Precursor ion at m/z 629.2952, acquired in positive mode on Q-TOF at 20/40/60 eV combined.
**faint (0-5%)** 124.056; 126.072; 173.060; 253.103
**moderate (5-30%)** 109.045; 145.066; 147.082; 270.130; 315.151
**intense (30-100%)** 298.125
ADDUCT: [2M+H]+
PRECURSOR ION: C36H39F2N4O4+
DIAGNOSTIC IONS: 109.045 = fluorobenzyl
FORMULA: C18H19FN2O2
RDBE: 10
SMILES: c12cccc(OC)c1CCC2(N)C(=O)NCc1cccc(F)c1
NAME: 1-amino-N-[(3-fluorophenyl)methyl]-4-methoxy-2,3-dihydro-1H-indene-1-carboxamide
